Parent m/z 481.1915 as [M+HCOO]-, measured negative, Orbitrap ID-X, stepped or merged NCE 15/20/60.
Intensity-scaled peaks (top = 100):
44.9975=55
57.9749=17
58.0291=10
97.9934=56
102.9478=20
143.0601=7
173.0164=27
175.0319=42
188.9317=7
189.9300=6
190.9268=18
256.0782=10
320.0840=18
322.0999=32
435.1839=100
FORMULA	C24H28N4O2S
SMILES	Cc1ccc(CNC(=O)c2ccc(-n3ccnc3SCC(=O)NC(C)(C)C)cc2)cc1
